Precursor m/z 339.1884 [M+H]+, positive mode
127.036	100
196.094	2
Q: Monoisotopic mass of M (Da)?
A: 338.1806
Q: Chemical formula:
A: C18H24F2N2O2
Q: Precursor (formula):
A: C18H25F2N2O2+
Q: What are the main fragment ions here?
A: 127.036 C7H5F2+
Q: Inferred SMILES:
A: O=C(NCC1CCOCC1)C1CCCN1Cc1c(F)cccc1F
Q: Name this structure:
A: 1-[(2,6-difluorophenyl)methyl]-N-[(oxan-4-yl)methyl]pyrrolidine-2-carboxamide
Q: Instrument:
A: Bruker timsTOF Pro 2
Q: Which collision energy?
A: 60 eV
Q: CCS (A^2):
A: 176.6
